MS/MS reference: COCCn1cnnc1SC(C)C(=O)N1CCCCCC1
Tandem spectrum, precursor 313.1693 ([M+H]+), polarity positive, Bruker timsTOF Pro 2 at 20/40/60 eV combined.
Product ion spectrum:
{98.0964, 50} [C6H12N+] | {126.1280, 8} [C8H16N+] | {154.0439, 15} [C6H8N3S+] | {154.1230, 5} [C9H16NO+] | {186.0698, 10} [C7H12N3OS+] | {214.0654, 100} [C8H12N3O2S+] | {216.0625, 5} | {313.1702, 15} [C14H25N4O2S+]
Ion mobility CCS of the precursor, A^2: 173.2
